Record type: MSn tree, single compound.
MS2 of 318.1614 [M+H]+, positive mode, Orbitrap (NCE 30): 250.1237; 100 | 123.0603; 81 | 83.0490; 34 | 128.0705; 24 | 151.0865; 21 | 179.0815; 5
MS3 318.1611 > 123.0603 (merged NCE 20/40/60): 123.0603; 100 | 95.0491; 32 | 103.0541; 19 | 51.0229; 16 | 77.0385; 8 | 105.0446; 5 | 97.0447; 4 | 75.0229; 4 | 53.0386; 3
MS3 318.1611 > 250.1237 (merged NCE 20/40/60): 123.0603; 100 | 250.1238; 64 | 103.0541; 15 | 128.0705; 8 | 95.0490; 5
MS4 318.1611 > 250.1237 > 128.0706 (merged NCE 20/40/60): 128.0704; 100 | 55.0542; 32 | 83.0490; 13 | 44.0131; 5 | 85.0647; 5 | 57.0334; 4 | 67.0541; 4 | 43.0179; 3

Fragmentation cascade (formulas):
C17H21FN3O2+ -(C9H13N3O2)-> C8H8F+
C17H21FN3O2+ -(C3H4N2)-> C14H17FNO2+ -(C8H7F)-> C6H10NO2+
1. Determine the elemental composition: C17H20FN3O2
2. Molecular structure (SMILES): Cc1ccc(CNC(=O)C2OCCC2Cn2cccn2)cc1F
